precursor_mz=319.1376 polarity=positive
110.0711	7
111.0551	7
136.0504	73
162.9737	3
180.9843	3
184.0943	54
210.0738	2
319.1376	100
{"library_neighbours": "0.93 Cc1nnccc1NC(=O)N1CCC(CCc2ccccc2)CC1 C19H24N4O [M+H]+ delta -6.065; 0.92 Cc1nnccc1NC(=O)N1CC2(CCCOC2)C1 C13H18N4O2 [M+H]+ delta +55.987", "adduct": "[M+H]+", "candidate_formulas": "C13H17F3N4O2 (-0.1 ppm), C11H14N10O2 (+0.6 ppm), C18H20ClFN2 (+1.3 ppm), C17H25Cl2F (-4.4 ppm); 24 CHNOPSFCl formulas within 5 ppm", "formula": "C13H17F3N4O2", "precursor_ion": "C13H18F3N4O2+", "fragments": "184.0943 C7H13F3NO+; 136.0504 C6H6N3O+; 110.0711 C5H8N3+", "smiles": "Cc1nccc(NC(=O)N2CCCC(O)(C(F)(F)F)CC2)n1", "name": "4-hydroxy-N-(2-methylpyrimidin-4-yl)-4-(trifluoromethyl)azepane-1-carboxamide", "instrument": "Orbitrap ID-X", "collision_energy": "NCE 20"}
